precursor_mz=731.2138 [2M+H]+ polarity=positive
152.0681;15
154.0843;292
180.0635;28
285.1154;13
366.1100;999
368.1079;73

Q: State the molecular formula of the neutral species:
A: C14H18F3N3O3S
Q: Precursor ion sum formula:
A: C28H37F6N6O6S2+
Q: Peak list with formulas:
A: 154.0843 C6H11F3N+
Q: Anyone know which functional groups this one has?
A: sulfonamide, urea, benzene ring, piperidine, trifluoromethyl
Q: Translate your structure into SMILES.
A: NS(=O)(=O)c1cccc(CNC(=O)N2CCC(C(F)(F)F)CC2)c1
Q: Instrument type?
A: Bruker timsTOF Pro 2
Q: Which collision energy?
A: 40 eV
Q: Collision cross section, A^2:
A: 243.9
